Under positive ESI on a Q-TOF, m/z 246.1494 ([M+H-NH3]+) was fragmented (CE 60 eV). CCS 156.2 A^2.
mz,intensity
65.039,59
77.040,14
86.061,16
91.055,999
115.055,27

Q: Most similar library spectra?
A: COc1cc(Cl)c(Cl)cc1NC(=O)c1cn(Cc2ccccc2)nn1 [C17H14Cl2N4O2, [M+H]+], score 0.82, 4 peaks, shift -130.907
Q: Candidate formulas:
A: C8H22N8S (-0.5 ppm), C15H22N2O2 (+2.1 ppm), C12H23FN2O3 (-2.3 ppm), C10H23ClN6 (+5.3 ppm); 7 CHNOPSFCl formulas within 10 ppm
Q: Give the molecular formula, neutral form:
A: C15H22N2O2
Q: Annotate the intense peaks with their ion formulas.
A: 91.055 C7H7+, 65.039 C5H5+
Q: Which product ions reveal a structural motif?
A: 91.055 = benzyl/tropylium
Q: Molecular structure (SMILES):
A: NCCCC(=O)NC(c1ccccc1)C1CCCO1
